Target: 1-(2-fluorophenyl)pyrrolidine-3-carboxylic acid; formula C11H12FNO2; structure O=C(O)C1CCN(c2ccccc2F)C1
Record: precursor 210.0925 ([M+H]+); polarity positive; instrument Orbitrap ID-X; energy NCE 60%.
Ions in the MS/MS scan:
high (> 30 %): [122.040 [C7H5FN+]]
mid (5–30 %): [41.038 [C3H5+] 45.033 [C2H5O+] 69.033 [C4H5O+] 95.049 109.045 [C7H6F+] 113.040 124.056 [C7H7FN+] 130.040 162.071 [C10H9FN+] 164.087 [C10H11FN+]]
